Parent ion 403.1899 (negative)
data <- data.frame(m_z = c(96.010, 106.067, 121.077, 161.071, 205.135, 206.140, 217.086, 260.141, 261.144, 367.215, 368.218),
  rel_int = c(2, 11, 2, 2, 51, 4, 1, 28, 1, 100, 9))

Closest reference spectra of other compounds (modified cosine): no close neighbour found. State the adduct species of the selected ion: [M+Cl]-. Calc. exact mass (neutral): 368.2212. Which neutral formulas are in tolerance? C13H32N6O4S (-0.2 ppm), C16H29ClN8 (+0.3 ppm), C21H28N4O2 (-2.0 ppm), C16H28N6O4 (+8.9 ppm), C16H34FN2O4P (-9.6 ppm); 38 CHNOPSFCl formulas within 10 ppm. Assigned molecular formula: C21H28N4O2. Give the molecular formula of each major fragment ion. 367.215 C21H27N4O2-, 260.141 C14H18N3O2-, 205.135 C12H17N2O-. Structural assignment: CCCN(CC(=O)Nc1ccccc1C)C(=O)Cn1cnc2c1CCCC2. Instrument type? Bruker timsTOF Pro 2. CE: stepped 20/40/60 eV. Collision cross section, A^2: 205.6.
